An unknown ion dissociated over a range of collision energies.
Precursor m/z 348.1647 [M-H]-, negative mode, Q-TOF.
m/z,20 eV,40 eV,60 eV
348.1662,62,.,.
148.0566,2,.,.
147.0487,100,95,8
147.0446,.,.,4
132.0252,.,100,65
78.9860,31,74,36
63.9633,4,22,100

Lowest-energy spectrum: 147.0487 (C6H11O2S-) on top. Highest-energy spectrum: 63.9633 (O2S-) on top.
1. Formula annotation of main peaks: 147.0487 C6H11O2S-, 132.0252 C5H8O2S-, 78.9860 CH3O2S-, 63.9633 O2S-
2. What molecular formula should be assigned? C19H27NO3S
3. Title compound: N-[(1-benzylcyclobutyl)methyl]-2-[1-(methanesulfonylmethyl)cyclopropyl]acetamide
4. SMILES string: C(C(=O)NCC1(Cc2ccccc2)CCC1)C1(CS(C)(=O)=O)CC1
